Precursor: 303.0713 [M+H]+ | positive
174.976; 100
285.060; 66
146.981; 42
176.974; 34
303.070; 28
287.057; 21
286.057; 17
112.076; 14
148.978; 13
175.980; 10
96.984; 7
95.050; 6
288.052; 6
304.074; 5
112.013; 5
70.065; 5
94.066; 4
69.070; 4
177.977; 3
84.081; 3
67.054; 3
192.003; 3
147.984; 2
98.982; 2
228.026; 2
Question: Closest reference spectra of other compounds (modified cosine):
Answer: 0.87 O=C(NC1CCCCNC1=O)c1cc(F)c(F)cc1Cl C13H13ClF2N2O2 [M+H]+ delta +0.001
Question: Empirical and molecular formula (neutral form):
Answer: C13H13ClF2N2O2
Question: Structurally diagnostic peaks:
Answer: 84.081 = tetrahydropyridinium (piperidine type)
Question: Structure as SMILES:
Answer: O=C1CCCC(CNC(=O)c2cc(F)c(Cl)cc2F)N1
Question: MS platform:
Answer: Bruker timsTOF Pro 2
Question: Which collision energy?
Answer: 20/40/60 eV combined
Question: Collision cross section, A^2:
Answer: 167.2
